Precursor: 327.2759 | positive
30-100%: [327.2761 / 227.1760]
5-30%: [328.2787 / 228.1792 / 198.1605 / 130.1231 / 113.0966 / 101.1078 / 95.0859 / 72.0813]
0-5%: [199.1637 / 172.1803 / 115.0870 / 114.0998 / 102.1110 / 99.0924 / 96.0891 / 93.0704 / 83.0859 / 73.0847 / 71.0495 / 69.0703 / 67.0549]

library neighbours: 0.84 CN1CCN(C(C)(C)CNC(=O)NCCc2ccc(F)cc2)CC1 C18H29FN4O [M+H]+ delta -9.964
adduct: [M+H]+
candidate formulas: C17H34N4O2 (+1.4 ppm), C10H31FN10O (+6.1 ppm), C15H33F3N4 (+8.9 ppm), C13H30N10 (+9.6 ppm), C12H32F2N8 (-9.7 ppm)
formula: C17H34N4O2
smiles: CC(NC(=O)NCC(C)(C)N1CCN(C)CC1)C1CCOCC1
instrument: Bruker timsTOF Pro 2
collision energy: stepped 20/40/60 eV
ccs: 184.7
